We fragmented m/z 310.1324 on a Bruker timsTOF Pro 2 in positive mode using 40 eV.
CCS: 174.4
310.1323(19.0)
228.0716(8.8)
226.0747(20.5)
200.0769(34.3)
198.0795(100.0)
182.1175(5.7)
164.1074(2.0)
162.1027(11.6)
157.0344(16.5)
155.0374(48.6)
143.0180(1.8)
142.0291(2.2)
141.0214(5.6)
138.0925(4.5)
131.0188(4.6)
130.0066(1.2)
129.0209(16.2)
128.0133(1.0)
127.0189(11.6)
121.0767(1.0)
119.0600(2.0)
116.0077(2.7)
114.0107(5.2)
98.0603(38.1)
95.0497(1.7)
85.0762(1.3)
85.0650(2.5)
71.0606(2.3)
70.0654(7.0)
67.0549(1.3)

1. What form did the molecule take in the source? [M+H]+
2. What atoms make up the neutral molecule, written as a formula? C15H20ClN3O2
3. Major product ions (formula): 198.0795 C9H13ClN3+, 155.0374 C7H8ClN2+, 98.0603 C5H8NO+
4. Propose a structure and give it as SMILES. N1(C(=O)C2(O)CCCC2)CCN(c2ccncc2Cl)CC1
